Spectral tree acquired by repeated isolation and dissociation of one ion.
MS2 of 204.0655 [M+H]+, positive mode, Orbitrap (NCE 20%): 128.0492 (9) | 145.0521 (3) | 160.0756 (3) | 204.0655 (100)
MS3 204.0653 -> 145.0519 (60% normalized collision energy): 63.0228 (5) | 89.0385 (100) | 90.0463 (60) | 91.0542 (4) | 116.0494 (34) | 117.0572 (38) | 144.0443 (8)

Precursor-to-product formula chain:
C11H10NO3+ -(C2H3O2)-> C9H7NO+
FORMULA	C11H9NO3
SMILES	COc1cnc2ccccc2c1C(=O)O
